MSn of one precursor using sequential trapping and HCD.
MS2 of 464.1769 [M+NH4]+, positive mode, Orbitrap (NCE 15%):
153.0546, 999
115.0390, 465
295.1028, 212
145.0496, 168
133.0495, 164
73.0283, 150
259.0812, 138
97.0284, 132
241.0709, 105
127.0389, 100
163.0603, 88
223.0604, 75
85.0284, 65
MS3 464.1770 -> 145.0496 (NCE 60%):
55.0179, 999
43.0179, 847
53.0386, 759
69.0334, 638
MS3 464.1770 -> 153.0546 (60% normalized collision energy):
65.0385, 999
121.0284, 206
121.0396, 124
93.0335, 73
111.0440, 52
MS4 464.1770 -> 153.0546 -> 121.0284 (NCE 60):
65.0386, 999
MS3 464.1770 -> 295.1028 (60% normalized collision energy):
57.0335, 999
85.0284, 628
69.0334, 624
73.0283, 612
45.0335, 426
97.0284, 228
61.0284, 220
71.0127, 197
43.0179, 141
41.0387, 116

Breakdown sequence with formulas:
C19H30NO12+ -(C13H21NO8)-> C6H9O4+
C19H30NO12+ -(C11H21NO9)-> C8H9O3+ -(CH4O)-> C7H5O2+
C19H30NO12+ -(C8H11NO3)-> C11H19O9+
Formula: C19H26O12
Class: Organic oxygen compounds > Organooxygen compounds > Carbohydrates and carbohydrate conjugates
Smiles: COC(=O)c1ccccc1OC1OC(COC2OCC(O)C(O)C2O)C(O)C(O)C1O
Name: Gaultherin
